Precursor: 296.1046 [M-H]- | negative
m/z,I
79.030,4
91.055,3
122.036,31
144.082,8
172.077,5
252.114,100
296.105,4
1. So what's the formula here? C16H15N3O3
2. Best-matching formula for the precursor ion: C16H14N3O3-
3. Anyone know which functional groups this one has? carboxylic acid, amide, benzene ring
4. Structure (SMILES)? O=C(O)c1nccnc1C(=O)NC1CCCc2ccccc21
5. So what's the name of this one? 3-[(1,2,3,4-tetrahydronaphthalen-1-yl)carbamoyl]pyrazine-2-carboxylic acid
6. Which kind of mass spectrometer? Bruker timsTOF Pro 2
7. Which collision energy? 20 eV
8. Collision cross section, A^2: 171.4
